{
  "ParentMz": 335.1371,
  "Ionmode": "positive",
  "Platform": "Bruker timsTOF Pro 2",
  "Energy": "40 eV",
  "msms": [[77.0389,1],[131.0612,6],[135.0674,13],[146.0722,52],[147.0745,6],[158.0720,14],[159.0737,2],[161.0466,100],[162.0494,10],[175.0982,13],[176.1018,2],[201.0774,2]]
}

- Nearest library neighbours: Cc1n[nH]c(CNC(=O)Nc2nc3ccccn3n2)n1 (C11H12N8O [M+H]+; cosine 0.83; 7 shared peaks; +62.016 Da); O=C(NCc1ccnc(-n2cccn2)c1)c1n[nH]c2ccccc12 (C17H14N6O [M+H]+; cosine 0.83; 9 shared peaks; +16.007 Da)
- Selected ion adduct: [M+H]+
- Formulas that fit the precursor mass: C15H27ClN2S2 (-1.8 ppm), C16H14N8O (+2.3 ppm), C11H14F4N8 (+6.2 ppm); 61 CHNOPSFCl formulas within 10 ppm
- MolecularFormula: C16H14N8O
- Which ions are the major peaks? 175.0982 C9H11N4+; 161.0466 C7H5N4O+; 158.0720 C9H8N3+; 146.0722 C8H8N3+; 135.0674 C6H7N4+
- What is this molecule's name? 3-[(4-phenyl-4H-1,2,4-triazol-3-yl)methyl]-1-{[1,2,4]triazolo[1,5-a]pyridin-2-yl}urea
- Proposed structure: O=C(NCc1nncn1-c1ccccc1)Nc1nc2ccccn2n1
